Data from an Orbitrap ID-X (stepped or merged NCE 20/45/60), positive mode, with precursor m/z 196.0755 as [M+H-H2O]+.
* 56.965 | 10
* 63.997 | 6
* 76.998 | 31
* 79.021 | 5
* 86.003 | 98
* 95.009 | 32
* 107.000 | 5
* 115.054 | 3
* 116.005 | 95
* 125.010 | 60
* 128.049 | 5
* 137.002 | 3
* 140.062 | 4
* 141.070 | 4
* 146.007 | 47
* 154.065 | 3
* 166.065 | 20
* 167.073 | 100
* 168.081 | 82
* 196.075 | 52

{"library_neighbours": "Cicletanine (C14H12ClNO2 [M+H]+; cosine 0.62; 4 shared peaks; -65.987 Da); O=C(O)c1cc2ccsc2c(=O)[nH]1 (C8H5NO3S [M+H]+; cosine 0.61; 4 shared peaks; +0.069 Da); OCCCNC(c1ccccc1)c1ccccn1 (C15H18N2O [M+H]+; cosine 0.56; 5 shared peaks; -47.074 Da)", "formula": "C13H11NO2", "fragments": "168.081 C12H10N+; 167.073 C12H9N+; 166.065 C12H8N+; 140.062 C11H8+; 128.049 C9H6N+", "neutral_losses": "CO (carbon monoxide) to 168.081, CH2O (formaldehyde) to 166.065", "smiles": "O=C(O)C1(c2nccc3ccccc23)CC1", "name": "1-(isoquinolin-1-yl)cyclopropane-1-carboxylic acid"}
